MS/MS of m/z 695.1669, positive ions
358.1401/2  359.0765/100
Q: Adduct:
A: [2M+Na]+
Q: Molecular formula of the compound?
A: C16H17ClN2O4
Q: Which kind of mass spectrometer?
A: Bruker timsTOF Pro 2
Q: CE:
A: 40 eV
Q: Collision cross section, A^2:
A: 243.2
